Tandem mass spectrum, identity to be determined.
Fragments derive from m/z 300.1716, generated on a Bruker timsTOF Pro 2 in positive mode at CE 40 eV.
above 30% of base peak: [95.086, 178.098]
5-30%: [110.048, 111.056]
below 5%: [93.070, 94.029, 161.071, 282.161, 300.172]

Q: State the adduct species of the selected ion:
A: [M+H]+
Q: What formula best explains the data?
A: C17H21N3O2
Q: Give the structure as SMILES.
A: N#CCCCOc1cccnc1NC(=O)C1CC2CCC1C2
Q: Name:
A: N-[3-(3-cyanopropoxy)pyridin-2-yl]bicyclo[2.2.1]heptane-2-carboxamide
